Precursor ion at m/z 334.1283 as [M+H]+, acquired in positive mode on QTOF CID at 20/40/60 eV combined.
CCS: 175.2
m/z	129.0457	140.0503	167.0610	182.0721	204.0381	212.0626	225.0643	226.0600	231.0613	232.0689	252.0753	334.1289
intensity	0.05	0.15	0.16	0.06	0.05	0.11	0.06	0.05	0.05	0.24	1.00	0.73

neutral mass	333.1201
formula	C16H14F3N5
fragments	252.0753 C12H9F3N3+, 232.0689 C12H8F2N3+, 167.0610 C11H7N2+
smiles	Cc1cnn(C2CN(c3nc(C(F)(F)F)nc4ccccc34)C2)c1
name	4-[3-(4-methyl-1H-pyrazol-1-yl)azetidin-1-yl]-2-(trifluoromethyl)quinazoline
